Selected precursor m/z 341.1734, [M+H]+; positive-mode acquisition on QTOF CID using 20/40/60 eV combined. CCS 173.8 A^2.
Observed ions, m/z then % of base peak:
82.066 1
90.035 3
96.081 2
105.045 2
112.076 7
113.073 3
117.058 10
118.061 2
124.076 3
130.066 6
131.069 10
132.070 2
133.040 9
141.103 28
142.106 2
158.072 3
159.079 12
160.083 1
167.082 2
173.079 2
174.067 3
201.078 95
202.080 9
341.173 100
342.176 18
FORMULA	C17H20N6O2
SMILES	O=C1CC2(CCN(C(=O)NCc3ccnc(-n4cccn4)c3)C2)CN1
